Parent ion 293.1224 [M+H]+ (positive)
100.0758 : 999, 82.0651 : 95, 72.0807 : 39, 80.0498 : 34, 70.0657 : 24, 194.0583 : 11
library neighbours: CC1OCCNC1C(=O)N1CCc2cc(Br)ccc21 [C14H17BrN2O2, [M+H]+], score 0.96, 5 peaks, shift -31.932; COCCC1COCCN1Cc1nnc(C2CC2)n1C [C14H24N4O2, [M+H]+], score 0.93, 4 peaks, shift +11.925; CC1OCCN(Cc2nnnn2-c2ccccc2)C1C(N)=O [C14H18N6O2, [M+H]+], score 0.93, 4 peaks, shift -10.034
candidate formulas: C11H15F3N4O2 (+1.4 ppm), C12H20O8 (-2.4 ppm), C15H23Cl2F (-3.3 ppm), C13H16N4O4 (-7.0 ppm); 28 CHNOPSFCl formulas within 10 ppm
formula: C11H15F3N4O2
precursor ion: C11H16F3N4O2+
groups: amide; secondary amine; morpholine; pyrazole; trifluoromethyl
name: (2R,3S)-2-methyl-N-[1-(2,2,2-trifluoroethyl)-1H-pyrazol-4-yl]morpholine-3-carboxamide
smiles: CC1OCCNC1C(=O)Nc1cnn(CC(F)(F)F)c1
instrument: Bruker timsTOF Pro 2
collision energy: 40 eV
ccs: 162.3
